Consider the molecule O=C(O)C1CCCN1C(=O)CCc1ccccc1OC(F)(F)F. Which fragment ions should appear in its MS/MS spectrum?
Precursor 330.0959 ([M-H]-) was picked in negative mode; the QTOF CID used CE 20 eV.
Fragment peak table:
84.9905 4 CF3O-
114.0556 100 C5H8NO2-
215.0322 5 C10H6F3O2-
330.0958 88 C15H15F3NO4-
